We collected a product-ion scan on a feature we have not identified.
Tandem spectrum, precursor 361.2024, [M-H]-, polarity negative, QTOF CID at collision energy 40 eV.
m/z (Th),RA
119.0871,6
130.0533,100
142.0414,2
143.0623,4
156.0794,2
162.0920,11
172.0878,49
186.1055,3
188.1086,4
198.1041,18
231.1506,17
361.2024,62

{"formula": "C22H26N4O", "smiles": "Cc1cc(C)c(C(=O)N2CCN(Cc3nc4ccccc4[nH]3)CC2)c(C)c1"}
